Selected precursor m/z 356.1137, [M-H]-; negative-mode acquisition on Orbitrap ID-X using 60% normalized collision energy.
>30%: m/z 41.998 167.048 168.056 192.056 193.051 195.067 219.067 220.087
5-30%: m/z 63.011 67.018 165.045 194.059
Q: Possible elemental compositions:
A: C18H14F3N5 (+2.4 ppm), C17H19ClF3N3 (-2.8 ppm), C20H15N5O2 (-4.5 ppm); 37 CHNOPSFCl formulas within 5 ppm
Q: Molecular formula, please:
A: C20H15N5O2
Q: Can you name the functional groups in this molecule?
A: amide; pyridine; furan; pyrazole; alkyne
Q: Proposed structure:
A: C#CCNC(=O)c1cc(-c2cccnc2)nc2c1cnn2Cc1ccco1
